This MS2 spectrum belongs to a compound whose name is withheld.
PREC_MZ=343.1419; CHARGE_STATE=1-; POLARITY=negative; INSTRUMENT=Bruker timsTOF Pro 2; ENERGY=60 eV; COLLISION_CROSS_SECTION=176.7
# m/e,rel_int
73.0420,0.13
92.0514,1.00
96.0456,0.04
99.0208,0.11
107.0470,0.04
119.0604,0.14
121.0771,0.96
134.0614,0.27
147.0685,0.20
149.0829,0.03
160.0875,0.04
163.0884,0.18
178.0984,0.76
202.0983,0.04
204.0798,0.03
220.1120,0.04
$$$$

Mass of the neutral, [M-H]- basis: 343.1419 + 1.0073 = 344.1492 Da
Note: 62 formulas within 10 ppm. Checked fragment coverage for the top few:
C10H20N10O2S +0.1 ppm, 100%
C14H21FN4O5 -1.2 ppm, 100%
C17H20N4O4 +2.1 ppm, 100%
Fragment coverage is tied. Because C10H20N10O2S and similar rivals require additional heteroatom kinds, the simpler C17H20N4O4 is chosen (+2.1 ppm; RDBE 10).
The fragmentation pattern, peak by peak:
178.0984 C9H12N3O-, loss of C8H7NO3
163.0884 C9H11N2O-, loss of C8H8N2O3
134.0614 C8H8NO-, loss of C9H11N3O3
121.0771 C7H9N2-, loss of C10H10N2O4
92.0514 C6H6N-, loss of C11H13N3O4
Observed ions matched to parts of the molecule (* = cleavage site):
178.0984 *NCC(=O)NCc1cccc(N*)c1
163.0884 *NCc1cccc(NC(C)=O)c1
134.0614 *c1cccc(NC(C)=O)c1
121.0771 *NCc1cccc(N*)c1
In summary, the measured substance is CC(=O)Nc1cccc(CNC(=O)CNC(=O)NCc2ccco2)c1, of composition C17H20N4O4.
